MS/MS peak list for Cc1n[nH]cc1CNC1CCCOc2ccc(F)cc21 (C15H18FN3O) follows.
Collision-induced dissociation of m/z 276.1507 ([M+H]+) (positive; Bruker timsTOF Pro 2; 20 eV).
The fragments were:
95.0605 [43](C5H7N2+)  109.0451 [6](C7H6F+)  112.0873 [21](C5H10N3+)  137.0761 [4](C9H10F+)  165.0714 [100](C10H10FO+)  182.0986 [3](C10H13FNO+)
Collision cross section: 164.1
